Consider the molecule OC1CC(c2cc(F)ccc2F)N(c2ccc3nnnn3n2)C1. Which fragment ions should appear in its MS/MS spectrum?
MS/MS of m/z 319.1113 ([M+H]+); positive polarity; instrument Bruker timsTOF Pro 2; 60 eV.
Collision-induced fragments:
{"moz": [79.030,94.041,101.021,107.030,122.047,127.036,133.045,145.046,151.036,160.055,164.045,170.053,179.055,203.055,204.061,216.063], "I": [18,17,11,10,15,100,59,23,59,13,25,22,14,19,12,10], "label": ["","","","C7H4F+","","","","","","C10H7FN+","","","C10H7F2N+","","",""]}
CCS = 171.2
